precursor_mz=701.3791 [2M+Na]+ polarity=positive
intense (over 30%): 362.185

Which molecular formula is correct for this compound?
C20H25N3O2
Precursor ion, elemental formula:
C40H50N6NaO4+
Which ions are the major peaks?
362.185 C20H25N3NaO2+
MS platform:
Bruker timsTOF Pro 2
Energy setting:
20/40/60 eV combined
Collision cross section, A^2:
256.4
